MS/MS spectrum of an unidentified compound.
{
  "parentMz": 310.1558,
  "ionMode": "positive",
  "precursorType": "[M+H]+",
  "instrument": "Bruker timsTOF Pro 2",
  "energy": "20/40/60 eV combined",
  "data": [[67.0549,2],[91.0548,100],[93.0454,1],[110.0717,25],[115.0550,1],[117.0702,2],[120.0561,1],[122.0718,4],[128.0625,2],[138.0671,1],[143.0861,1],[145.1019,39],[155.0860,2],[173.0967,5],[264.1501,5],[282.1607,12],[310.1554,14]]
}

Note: [M+H]+ assumed; M = 310.1558 - 1.0073 = 309.1485 Da.
Exam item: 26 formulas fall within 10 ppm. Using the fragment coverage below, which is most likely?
C9H21FN7O2P +2.2 ppm, 97%
C18H19N3O2 +2.6 ppm, 98%
C13H20ClN7 +5.3 ppm, 90%
With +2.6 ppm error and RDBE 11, C18H19N3O2 fits the fragments better than the alternatives.
Annotated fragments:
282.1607 C17H20N3O+, loss of carbon monoxide (CO)
264.1501 C17H18N3+, loss of CH2O2
145.1019 C11H13+, loss of C7H7N3O2
122.0718 C6H8N3+, loss of C12H12O2
91.0548 C7H7+, loss of C11H13N3O2; benzyl/tropylium
Structural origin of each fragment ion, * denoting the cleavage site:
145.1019 *C1CCC(c2ccccc2)C1
91.0548 *C(*)c1ccccc1
The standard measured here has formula C18H19N3O2 and structure Cc1cc(Cc2noc(C3CCC(c4ccccc4)C3)n2)no1.
